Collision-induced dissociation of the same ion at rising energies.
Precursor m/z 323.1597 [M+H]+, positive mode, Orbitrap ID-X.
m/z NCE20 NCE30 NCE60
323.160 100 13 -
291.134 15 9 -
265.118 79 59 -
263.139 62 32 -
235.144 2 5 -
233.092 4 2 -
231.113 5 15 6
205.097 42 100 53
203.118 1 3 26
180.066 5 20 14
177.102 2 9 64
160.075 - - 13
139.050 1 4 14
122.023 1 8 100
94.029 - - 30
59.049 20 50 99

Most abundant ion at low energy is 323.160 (C16H23N2O5+); at high energy it is 122.023 (C6H4NO2+).
FRAGMENTS: 291.134 C15H19N2O4+; 265.118 C13H17N2O4+; 263.139 C14H19N2O3+; 231.113 C13H15N2O2+; 205.097 C11H13N2O2+; 203.118 C12H15N2O+; 180.066 C9H10NO3+; 177.102 C10H13N2O+
FORMULA: C16H22N2O5
SMILES: C(=O)(NC1(C(=O)OC)CCCC1)c1ccnc(OCCOC)c1
